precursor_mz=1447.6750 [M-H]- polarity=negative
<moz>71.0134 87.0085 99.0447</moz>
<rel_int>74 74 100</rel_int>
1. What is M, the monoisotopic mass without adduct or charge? 1448.6824
2. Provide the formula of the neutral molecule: C69H108O32
3. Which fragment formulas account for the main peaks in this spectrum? 99.0447 C5H7O2-; 87.0085 C3H3O3-; 71.0134 C3H3O2-
4. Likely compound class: Lipids and lipid-like molecules > Prenol lipids > Terpene glycosides
5. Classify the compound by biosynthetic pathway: Terpenoids; Triterpenoids; Oleanane triterpenoids
6. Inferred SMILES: CC=C(C)C(=O)OC1C(OC(=O)C(C)=CC)C23C(O)CC4(C)C5(C)CCC6C(C)(C)C(OC7OC(C(=O)O)C(O)C(OC8OC(CO)C(O)C(O)C8OC8OC(C)C(O)C(O)C8OC8OCC(O)C(O)C8O)C7OC7OC(CO)C(O)C(O)C7O)CCC6(C)C5CCC4(OC2O)C3CC1(C)C
7. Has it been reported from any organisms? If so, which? Maesa japonica
8. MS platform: Orbitrap ID-X
9. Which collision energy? NCE 60%
